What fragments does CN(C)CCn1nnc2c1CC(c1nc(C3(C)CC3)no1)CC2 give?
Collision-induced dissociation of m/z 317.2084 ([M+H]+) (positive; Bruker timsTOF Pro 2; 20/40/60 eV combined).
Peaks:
strong (>30%): 72.081 165.139 317.209
medium (5-30%): 70.065 120.081 122.097 246.160 289.203
